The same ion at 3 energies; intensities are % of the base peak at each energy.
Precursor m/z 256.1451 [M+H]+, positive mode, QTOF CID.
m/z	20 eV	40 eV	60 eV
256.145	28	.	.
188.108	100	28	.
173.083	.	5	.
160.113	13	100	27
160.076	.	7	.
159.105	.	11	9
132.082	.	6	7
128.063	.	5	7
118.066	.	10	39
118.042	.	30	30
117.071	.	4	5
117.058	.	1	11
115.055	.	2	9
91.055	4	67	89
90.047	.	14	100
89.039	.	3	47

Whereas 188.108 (C12H14NO+) is the most intense fragment under gentle conditions, 90.047 (C7H6+) prevails under harsh ones.
Q: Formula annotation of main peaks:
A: 188.108 C12H14NO+; 160.113 C11H14N+; 159.105 C11H13N+; 118.066 C8H8N+; 117.058 C8H7N+; 91.055 C7H7+; 90.047 C7H6+; 89.039 C7H5+
Q: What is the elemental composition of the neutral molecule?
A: C15H17N3O
Q: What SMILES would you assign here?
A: O=C(c1ccc(Cn2ccnc2)cc1)N1CCCC1
